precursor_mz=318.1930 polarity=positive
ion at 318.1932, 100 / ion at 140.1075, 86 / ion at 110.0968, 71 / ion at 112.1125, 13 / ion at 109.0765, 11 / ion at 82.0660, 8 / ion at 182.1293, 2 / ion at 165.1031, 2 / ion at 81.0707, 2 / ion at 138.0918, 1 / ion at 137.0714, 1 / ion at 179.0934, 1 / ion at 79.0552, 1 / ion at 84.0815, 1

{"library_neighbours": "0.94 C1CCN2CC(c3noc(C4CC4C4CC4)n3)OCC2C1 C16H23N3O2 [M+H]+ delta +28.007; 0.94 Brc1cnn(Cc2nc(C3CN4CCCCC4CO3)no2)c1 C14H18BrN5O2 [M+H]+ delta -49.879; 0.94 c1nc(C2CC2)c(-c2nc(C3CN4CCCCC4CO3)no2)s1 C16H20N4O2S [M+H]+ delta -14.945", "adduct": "[M+H]+", "candidate_formulas": "C16H23N5O2 (+1.7 ppm), C14H28N3O3P (-3.5 ppm), C13H27ClF3N3 (+3.7 ppm), C13H27N5O2S (-8.9 ppm); 15 CHNOPSFCl formulas within 10 ppm", "formula": "C16H23N5O2", "groups": "tertiary amine, piperidine, morpholine, pyrazole", "smiles": "Cc1cc(C)n(Cc2nc(C3CN4CCCCC4CO3)no2)n1", "name": "5-[(3,5-dimethyl-1H-pyrazol-1-yl)methyl]-3-[(3R)-octahydropyrido[2,1-c][1,4]oxazin-3-yl]-1,2,4-oxadiazole", "instrument": "Bruker timsTOF Pro 2", "collision_energy": "20/40/60 eV combined", "ccs": "184.8"}
